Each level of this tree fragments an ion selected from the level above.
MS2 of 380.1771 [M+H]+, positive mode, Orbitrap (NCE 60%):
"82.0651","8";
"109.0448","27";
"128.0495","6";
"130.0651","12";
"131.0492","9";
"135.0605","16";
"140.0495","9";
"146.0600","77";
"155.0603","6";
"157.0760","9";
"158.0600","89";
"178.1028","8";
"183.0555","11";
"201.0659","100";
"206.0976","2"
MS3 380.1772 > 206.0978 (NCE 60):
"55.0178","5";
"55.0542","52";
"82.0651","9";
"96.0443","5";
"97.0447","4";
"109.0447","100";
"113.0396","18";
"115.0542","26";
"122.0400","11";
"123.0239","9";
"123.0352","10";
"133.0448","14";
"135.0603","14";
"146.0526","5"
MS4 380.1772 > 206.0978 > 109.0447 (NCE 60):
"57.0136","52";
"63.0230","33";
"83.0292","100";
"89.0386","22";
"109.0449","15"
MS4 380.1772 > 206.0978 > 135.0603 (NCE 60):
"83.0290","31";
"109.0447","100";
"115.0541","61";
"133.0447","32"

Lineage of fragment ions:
C22H23FN3O2+ -(C10H10N2O)-> C12H13FNO+ -(C5H7NO)-> C7H6F+
C22H23FN3O2+ -(C10H10N2O)-> C12H13FNO+ -(C3H5NO)-> C9H8F+
1. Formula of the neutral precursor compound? C22H22FN3O2
2. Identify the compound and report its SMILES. O=C(NCc1c[nH]c(=O)c2ccccc12)N1CCCCC1c1ccc(F)cc1
